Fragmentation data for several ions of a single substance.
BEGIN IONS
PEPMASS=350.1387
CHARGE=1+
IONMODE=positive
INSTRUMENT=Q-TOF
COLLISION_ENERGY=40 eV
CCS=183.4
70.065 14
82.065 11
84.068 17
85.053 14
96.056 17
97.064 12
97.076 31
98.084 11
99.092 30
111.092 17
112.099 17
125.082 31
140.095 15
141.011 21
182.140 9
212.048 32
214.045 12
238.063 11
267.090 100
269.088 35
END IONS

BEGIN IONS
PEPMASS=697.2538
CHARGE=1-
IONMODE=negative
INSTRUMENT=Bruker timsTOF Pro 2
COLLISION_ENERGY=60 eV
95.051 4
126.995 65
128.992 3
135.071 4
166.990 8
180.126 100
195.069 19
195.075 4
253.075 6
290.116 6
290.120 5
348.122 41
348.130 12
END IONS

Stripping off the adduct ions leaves 349.1314 from 350.1387 as [M+H]+, 349.1305 from 697.2538 as [2M-H]-.
Based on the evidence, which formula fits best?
C16H20ClN5O2
Determine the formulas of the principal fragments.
from the [2M-H]- precursor, 253.075 C12H14ClN2O2-, 195.069 C10H12ClN2-, 180.126 C8H14N5-, 126.995 C6H4ClO-, 95.051 C6H7O-
Structure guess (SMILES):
Cc1nc(CN2CCN(C(=O)COc3ccc(Cl)cc3)CC2)n[nH]1
